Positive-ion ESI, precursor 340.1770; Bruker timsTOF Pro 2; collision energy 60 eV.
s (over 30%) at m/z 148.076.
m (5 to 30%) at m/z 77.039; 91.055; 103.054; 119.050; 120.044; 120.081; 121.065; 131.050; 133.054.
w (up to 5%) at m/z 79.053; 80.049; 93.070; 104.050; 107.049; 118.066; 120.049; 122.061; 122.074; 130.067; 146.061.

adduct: [M+H]+
formula: C18H21N5O2
smiles: O=C(C1NCCOc2ccccc21)N1CCN(c2cnccn2)CC1
